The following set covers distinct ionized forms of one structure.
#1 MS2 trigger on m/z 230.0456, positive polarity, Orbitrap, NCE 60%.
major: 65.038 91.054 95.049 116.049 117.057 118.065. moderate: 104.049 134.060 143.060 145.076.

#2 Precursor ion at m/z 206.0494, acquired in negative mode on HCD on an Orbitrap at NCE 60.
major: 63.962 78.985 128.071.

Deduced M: 207.0564 from 230.0456 as [M+Na]+, 207.0567 from 206.0494 as [M-H]-.
What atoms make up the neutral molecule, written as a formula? C7H13NO4S. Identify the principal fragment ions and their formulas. from the [M-H]- precursor, 128.071 C6H10NO2-, 78.985 CH3O2S-, 63.962 O2S-. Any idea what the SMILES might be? O=S(C)(=O)N1CCCCC1C(=O)O.
